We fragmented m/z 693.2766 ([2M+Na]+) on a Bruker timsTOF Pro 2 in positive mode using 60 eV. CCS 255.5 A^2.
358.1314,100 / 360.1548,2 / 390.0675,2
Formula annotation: C20H18FN3O.
